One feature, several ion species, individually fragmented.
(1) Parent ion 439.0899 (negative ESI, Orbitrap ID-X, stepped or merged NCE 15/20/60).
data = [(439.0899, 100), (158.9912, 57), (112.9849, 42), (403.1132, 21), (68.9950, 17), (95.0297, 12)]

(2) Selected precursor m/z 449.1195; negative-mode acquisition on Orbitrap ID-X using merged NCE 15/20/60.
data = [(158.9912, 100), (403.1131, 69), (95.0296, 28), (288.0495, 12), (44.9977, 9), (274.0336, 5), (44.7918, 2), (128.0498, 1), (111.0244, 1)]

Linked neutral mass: 404.1205 from 439.0899 as [M+Cl]-, 404.1213 from 449.1195 as [M+HCOO]-
1. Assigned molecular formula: C20H21FN2O4S
2. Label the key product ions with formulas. from the [M+Cl]- precursor, 403.1132 C20H20FN2O4S-, 95.0297 C6H4F-
3. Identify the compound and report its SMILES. COCCCNC(=O)Cn1cc(S(=O)(=O)c2ccc(F)cc2)c2ccccc21
